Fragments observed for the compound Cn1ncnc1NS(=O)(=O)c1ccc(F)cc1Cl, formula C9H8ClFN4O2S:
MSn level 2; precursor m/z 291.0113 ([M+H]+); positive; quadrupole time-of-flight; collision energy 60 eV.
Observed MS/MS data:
70.040 Th, 9
97.051 Th, 100
98.059 Th, 8
108.982 Th, 6
108.986 Th, 8
116.991 Th, 6
128.990 Th, 9
CCS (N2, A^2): 154.2
